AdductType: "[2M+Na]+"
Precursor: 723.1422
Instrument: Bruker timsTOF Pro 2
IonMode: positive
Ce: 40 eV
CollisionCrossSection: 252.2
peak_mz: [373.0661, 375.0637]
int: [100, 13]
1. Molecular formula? C16H18N2O3S2
2. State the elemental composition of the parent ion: C32H36N4NaO6S4+
